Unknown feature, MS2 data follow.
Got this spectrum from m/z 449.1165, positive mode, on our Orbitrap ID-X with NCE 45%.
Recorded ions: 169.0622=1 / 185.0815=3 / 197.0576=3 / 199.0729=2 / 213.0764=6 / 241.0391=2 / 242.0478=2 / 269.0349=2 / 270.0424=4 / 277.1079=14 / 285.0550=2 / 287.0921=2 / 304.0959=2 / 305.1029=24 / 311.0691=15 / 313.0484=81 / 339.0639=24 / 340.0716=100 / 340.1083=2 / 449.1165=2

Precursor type [M+H]+; M(neutral) = 449.1165 - 1.0073 = 448.1092 Da.
Accurate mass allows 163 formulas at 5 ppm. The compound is C24H18ClFN4O2 (-2.2 ppm, 17 rings plus double bonds).
Reading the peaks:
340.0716 C17H13ClN4O2+, loss of C7H6F
339.0639 C17H12ClN4O2+, loss of C7H7F
313.0484 C15H10ClN4O2+, loss of C9H9F
311.0691 C16H12ClN4O+, loss of C8H7FO
305.1029 C17H13N4O2+, loss of C7H6ClF
277.1079 C16H13N4O+, loss of C8H6ClFO
270.0424 C14H9ClN3O+, loss of C10H10FNO
213.0764 C11H9N4O+, loss of C13H10ClFO
185.0815 C10H9N4+, loss of C14H10ClFO2
Observed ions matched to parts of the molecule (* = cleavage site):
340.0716 *Oc1ccc(Nc2ncnc3ccc(NC(=O)C=C)cc23)cc1Cl
339.0639 *Oc1ccc(Nc2ncnc3ccc(NC(=O)C=C)cc23)cc1Cl
313.0484 *Oc1ccc(Nc2ncnc3ccc(NC(*)=O)cc23)cc1Cl
305.1029 *Oc1ccc(Nc2ncnc3ccc(NC(=O)C=C)cc23)cc1*
Identity: Allitinib, C24H18ClFN4O2, structure C=CC(=O)Nc1ccc2ncnc(Nc3ccc(OCc4cccc(F)c4)c(Cl)c3)c2c1.
What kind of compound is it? Diazanaphthalenes / Benzodiazines
